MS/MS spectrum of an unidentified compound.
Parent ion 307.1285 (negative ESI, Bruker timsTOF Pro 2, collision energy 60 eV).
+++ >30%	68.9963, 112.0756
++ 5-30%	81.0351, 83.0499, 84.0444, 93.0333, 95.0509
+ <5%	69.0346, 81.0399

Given [M-H]-, one obtains M = 307.1285 + 1.0073 = 308.1358 Da.
Elemental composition C13H19F3N2O3 (+3.2 ppm, RDBE 4), picked from 34 formulas within 10 ppm.
Consistent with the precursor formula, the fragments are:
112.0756 C6H10NO-, loss of C7H8F3NO2
93.0333 C6H5O-, loss of C7H13F3N2O2
84.0444 C4H6NO-, loss of C9H12F3NO2
83.0499 C5H7O-, loss of C8H11F3N2O2
81.0351 C5H5O-, loss of C8H13F3N2O2
69.0346 C4H5O-, loss of C9H13F3N2O2
68.9963 CF3-, loss of C12H18N2O3
Rough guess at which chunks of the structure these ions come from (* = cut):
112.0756 *N1CCCC(*)(O)CC1
83.0499 *C1C2COCC12
81.0351 *C1C2COCC12
69.0346 *C1COCC1*
Final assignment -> 4-hydroxy-N-[(1R,5S,6R)-3-oxabicyclo[3.1.0]hexan-6-yl]-4-(trifluoromethyl)azepane-1-carboxamide, C13H19F3N2O3, O=C(NC1C2COCC21)N1CCCC(O)(C(F)(F)F)CC1
